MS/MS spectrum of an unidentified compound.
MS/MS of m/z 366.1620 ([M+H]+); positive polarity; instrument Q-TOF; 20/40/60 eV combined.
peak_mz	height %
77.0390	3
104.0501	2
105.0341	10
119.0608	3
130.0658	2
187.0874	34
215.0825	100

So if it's [M+H]+, the molecule itself is 366.1620 - 1.0073 = 365.1547 Da.
Formula: C21H20FN3O2, +2.1 ppm, RDBE 13 (one of 73 candidates at 10 ppm).
Fragments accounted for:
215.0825 C12H11N2O2+, loss of C9H10FN
77.0390 C6H5+, loss of C15H16FN3O2; phenyl
Product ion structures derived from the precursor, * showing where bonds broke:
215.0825 *C(=O)CCCc1nnc(-c2ccccc2)o1
77.0390 *c1ccccc1
All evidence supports C21H20FN3O2 with the connectivity O=C(CCCc1nnc(-c2ccccc2)o1)N1CCCc2ccc(F)cc21.
